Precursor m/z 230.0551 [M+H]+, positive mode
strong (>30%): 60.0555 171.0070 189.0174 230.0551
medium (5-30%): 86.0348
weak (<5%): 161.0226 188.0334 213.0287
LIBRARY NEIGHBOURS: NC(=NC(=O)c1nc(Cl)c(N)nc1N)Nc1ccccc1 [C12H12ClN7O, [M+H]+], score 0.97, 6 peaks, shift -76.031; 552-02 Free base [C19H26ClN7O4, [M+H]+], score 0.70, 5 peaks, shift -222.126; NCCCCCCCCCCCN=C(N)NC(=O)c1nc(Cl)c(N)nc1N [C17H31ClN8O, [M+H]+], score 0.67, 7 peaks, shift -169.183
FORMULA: C6H8ClN7O
FRAGMENTS: 213.0287 C6H6ClN6O+, 171.0070 C5H4ClN4O+, 86.0348 C2H4N3O+, 60.0555 CH6N3+
RDBE: 6
CLASS: Organoheterocyclic compounds > Diazines > Pyrazines
GROUPS: guanidine, aryl chloride
SMILES: NC(N)=NC(=O)c1nc(Cl)c(N)nc1N
NAME: Amiloride
INSTRUMENT: Orbitrap ID-X
COLLISION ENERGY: 20% (normalized)
